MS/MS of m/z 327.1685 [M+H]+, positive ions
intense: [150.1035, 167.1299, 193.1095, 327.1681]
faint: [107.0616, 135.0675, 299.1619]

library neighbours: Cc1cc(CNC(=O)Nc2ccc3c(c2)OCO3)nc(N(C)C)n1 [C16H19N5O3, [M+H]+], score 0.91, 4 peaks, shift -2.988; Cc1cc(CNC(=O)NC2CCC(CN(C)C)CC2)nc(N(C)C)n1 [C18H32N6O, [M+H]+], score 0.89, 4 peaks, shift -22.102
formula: C15H18N8O
groups: urea, benzene ring
smiles: CCc1nc2n(n1)CCCC2NC(=O)Nc1ccc2[nH]nnc2c1
instrument: Bruker timsTOF Pro 2
collision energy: 20 eV
ccs: 182.9
